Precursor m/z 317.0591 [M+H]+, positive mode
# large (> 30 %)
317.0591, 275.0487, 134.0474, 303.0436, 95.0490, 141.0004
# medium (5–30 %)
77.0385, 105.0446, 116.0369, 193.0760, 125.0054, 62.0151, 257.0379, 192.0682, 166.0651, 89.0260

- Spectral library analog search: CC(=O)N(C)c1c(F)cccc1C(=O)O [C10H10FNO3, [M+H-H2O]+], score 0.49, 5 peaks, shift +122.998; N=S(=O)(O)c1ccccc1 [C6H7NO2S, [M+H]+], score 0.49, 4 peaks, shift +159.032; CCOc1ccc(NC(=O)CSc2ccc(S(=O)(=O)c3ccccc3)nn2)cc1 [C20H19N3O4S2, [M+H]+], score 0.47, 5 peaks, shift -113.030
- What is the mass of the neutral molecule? 316.0518
- Formula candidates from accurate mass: C15H12N2O4S (+0.1 ppm), C7H14ClFN6O3S (-0.8 ppm), C10H10ClF5N4 (+1.3 ppm), C11H15ClF2O6 (-2.2 ppm), C16H13FN2S2 (+4.4 ppm); 41 CHNOPSFCl formulas within 5 ppm
- From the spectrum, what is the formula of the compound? C15H12N2O4S
- Propose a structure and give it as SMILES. COC(=O)c1ccc2c(ccn2S(=O)(=O)c2ccccc2)n1
- MS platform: Orbitrap ID-X, MSn scans merged into one pseudo-MS2
- Collision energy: merged NCE 15/20/30/40/60
